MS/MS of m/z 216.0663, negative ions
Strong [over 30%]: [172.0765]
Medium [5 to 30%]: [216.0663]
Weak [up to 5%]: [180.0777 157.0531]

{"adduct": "[M-H]-", "candidate_formulas": "C10H13F2NS (-0.5 ppm), C12H11NO3 (-1.5 ppm), C7H12ClN5O (+2.5 ppm); 5 CHNOPSFCl formulas within 5 ppm", "formula": "C12H11NO3", "precursor_ion": "C12H10NO3-", "fragments": "172.0765 C11H10NO-, 157.0531 C10H7NO-", "groups": "carboxylic acid; methoxy; benzene ring", "smiles": "COc1cccc(-c2c[nH]cc2C(=O)O)c1", "instrument": "Orbitrap ID-X", "collision_energy": "NCE 15%"}
